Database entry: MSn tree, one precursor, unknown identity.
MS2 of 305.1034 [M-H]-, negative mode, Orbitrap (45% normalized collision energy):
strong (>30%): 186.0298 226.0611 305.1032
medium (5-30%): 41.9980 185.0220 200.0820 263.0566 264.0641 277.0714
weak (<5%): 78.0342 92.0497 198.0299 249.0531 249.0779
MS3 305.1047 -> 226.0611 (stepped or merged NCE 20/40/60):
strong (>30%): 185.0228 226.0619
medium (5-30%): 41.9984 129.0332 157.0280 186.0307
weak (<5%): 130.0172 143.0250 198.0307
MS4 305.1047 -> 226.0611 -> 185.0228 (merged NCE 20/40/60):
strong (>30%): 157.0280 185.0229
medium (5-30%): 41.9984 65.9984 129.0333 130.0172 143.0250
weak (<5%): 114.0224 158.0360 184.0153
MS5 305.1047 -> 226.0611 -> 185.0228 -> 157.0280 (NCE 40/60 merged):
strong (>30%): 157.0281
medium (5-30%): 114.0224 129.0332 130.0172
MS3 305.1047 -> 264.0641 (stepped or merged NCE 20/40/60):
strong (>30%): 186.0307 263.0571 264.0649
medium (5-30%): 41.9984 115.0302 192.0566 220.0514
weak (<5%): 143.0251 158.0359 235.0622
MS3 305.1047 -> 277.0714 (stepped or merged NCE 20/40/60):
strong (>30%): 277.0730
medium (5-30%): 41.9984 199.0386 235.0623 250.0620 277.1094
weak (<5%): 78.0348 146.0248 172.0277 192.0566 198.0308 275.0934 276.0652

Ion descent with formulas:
C17H13N4O2- -(C5H5N)-> C12H8N3O2- -(C3H5)-> C9H3N3O2- -(CO)-> C8H3N3O-
C17H13N4O2- -(C3H5)-> C14H8N4O2-
C17H13N4O2- -(C2H4)-> C15H9N4O2-
{"formula": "C17H14N4O2", "smiles": "O=C(Nc1ccc2ncn(C3CC3)c(=O)c2c1)c1cccnc1"}
